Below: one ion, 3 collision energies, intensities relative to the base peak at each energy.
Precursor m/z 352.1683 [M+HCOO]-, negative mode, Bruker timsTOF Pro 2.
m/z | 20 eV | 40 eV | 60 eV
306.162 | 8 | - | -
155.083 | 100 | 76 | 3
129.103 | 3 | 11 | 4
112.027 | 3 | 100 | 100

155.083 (C7H11N2O2-) rules the low-energy spectrum, and 112.027 (C4H4N2O2-) rules the high-energy one.
Fragmentation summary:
155.083 C7H11N2O2-, 129.103 C6H13N2O-, 112.027 C4H4N2O2-
Predicted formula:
C16H22FN3O2
Proposed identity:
2-({[(1R,2S)-2-(4-fluorophenyl)cyclopropyl]carbamoyl}amino)-N,3-dimethylbutanamide
Give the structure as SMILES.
CNC(=O)C(NC(=O)NC1CC1c1ccc(F)cc1)C(C)C
